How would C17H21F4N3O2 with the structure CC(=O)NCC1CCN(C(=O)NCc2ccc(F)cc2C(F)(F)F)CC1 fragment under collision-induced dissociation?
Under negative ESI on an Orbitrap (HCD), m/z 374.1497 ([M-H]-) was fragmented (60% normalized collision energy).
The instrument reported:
41.9980 0.23 (CNO-)
58.0293 0.42 (C2H4NO-)
153.1028 0.26 (C8H13N2O-)
155.1184 1.00 (C8H15N2O-)
163.0171 0.71 (C7H3F4-)
